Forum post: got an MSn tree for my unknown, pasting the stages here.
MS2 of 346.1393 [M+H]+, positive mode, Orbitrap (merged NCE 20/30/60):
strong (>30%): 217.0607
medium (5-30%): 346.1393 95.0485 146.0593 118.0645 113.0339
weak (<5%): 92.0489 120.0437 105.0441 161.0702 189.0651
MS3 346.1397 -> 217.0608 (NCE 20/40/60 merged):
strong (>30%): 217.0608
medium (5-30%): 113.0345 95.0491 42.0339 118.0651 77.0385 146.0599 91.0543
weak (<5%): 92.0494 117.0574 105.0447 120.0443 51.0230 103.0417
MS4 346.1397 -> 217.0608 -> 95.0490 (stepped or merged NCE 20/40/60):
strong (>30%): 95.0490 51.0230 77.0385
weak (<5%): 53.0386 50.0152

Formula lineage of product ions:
C17H20N3O5+ -(C6H11NO2)-> C11H9N2O3+ -(C5H2N2O2)-> C6H7O+
Q: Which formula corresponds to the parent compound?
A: C17H19N3O5
Q: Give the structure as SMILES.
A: CC1(c2cccc(C(=O)N3CC4COCC(C3)O4)c2)NC(=O)NC1=O
